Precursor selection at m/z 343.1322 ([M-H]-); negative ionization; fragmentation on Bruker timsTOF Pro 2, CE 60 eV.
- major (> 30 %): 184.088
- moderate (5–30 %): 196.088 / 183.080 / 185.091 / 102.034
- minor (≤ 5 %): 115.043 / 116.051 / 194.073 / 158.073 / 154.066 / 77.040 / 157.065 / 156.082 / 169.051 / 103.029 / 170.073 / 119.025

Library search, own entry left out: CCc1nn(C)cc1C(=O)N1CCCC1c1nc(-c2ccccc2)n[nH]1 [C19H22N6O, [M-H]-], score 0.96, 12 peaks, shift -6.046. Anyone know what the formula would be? C19H16N6O. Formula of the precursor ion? C19H15N6O-. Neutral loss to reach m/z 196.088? C7H5N3O. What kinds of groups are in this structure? amide; nitrile; benzene ring; pyridine; pyrrolidine. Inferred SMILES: N#Cc1ccc(C(=O)N2CCCC2c2nc(-c3ccccc3)n[nH]2)nc1. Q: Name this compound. 6-[2-(3-phenyl-1H-1,2,4-triazol-5-yl)pyrrolidine-1-carbonyl]pyridine-3-carbonitrile.
